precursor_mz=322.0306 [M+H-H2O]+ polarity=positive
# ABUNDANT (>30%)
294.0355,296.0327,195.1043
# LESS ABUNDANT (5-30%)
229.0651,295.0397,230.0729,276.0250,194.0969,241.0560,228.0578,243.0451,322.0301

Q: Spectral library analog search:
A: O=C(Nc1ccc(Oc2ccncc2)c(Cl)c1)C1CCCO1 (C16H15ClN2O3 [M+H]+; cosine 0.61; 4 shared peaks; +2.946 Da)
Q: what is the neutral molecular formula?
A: C15H14ClNO4S
Q: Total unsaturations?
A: 9
Q: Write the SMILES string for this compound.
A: Cc1cc(Cl)ccc1S(=O)(=O)Nc1cccc(CC(=O)O)c1
Q: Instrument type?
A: Bruker timsTOF Pro 2
Q: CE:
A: 20 eV
Q: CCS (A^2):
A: 165.9
